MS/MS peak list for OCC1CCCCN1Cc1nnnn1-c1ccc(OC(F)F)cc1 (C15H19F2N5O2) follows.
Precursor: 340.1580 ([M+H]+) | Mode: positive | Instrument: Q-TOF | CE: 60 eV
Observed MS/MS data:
77.0392 (4), 79.0550 (14), 81.0705 (16), 82.0656 (2), 84.0815 (18), 86.0605 (3), 98.0968 (5), 110.0967 (6), 128.1073 (100)
